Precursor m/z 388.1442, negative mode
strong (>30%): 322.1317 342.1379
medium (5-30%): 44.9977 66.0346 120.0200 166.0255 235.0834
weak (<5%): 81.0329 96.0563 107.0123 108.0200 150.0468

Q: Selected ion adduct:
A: [M+HCOO]-
Q: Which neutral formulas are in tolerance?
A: C14H19F2N5O3 (+1.2 ppm), C14H27F2NO2S2 (+2.5 ppm), C13H24ClF2N3O3 (-4.2 ppm), C11H26ClN5O3S (+4.4 ppm), C17H18FN5O2 (+4.5 ppm); 23 CHNOPSFCl formulas within 5 ppm
Q: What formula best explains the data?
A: C14H19F2N5O3
Q: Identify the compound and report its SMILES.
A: O=C(Cn1cc(NC(=O)N2CCC(F)(F)C2)cn1)N1CCOCC1
Q: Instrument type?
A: Orbitrap ID-X, MSn scans merged into one pseudo-MS2
Q: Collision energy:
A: NCE 15/20/40/60 merged
